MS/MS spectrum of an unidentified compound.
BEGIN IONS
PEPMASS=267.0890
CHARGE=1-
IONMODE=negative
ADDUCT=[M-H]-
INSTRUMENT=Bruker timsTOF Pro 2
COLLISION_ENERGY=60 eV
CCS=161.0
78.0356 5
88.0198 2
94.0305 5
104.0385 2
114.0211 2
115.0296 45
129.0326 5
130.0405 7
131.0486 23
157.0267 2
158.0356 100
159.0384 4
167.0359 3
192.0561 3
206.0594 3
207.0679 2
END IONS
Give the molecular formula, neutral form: C14H12N4O2
Top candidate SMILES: COc1ncccc1C(=O)Nc1cccc2[nH]cnc12
